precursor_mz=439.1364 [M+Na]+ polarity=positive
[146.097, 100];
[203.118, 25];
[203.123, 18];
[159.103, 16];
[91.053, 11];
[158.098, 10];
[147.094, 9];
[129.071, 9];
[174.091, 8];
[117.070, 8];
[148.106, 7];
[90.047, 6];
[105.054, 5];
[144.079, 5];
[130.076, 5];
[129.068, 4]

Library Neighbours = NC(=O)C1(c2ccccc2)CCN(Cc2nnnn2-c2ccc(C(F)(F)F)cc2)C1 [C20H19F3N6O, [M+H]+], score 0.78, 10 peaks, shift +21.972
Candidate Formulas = C13H26F2N6O3S2 (-1.0 ppm), C21H19F3N4O2 (+2.8 ppm), C17H15F3N10 (+9.3 ppm); 179 CHNOPSFCl formulas within 10 ppm
Formula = C21H19F3N4O2
Smiles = NC(=O)C1(c2ccccc2)CCN(Cc2nc(-c3cccc(C(F)(F)F)c3)no2)C1
Instrument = Bruker timsTOF Pro 2
Collision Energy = 60 eV
Ccs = 203.5
